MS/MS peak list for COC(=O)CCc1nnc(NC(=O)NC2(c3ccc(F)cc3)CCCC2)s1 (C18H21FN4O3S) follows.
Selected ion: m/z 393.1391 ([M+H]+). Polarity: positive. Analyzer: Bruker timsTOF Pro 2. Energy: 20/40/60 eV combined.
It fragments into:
109.0452 9
114.0124 51
116.0084 3
128.0280 11
156.0231 100
158.0194 5
163.0923 6
182.0022 6
188.0494 45
190.0464 3
199.0289 5
214.0281 3
231.0551 15
393.1403 41
